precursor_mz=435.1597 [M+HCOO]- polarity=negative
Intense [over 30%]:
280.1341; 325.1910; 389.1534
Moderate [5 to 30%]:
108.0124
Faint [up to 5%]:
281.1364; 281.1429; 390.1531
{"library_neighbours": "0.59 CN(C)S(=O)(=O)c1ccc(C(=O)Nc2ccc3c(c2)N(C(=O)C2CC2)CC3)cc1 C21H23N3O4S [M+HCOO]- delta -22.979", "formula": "C20H26N2O4S", "precursor_ion": "C21H27N2O6S-", "neutral_losses": "CH2O2 (formic acid from the adduct) to 389.1534", "groups": "amide; sulfonamide; benzene ring; furan", "smiles": "Cc1oc(S(=O)(=O)N(C)C)cc1C(=O)NC1CCc2ccc(C(C)C)cc21", "instrument": "Bruker timsTOF Pro 2", "collision_energy": "20 eV", "ccs": "206.8"}
